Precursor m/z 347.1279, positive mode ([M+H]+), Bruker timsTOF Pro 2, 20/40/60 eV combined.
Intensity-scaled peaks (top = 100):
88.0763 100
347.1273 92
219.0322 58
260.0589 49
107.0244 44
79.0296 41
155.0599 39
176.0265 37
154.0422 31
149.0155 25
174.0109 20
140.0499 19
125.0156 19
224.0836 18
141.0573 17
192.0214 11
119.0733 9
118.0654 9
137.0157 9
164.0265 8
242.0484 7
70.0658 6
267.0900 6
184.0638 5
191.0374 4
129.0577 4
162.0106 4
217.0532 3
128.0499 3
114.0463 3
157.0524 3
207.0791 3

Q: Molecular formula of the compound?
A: C17H19ClN4O2
Q: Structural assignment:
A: Cc1nc(C#N)c(NCC(c2ccccc2Cl)N2CCOCC2)o1
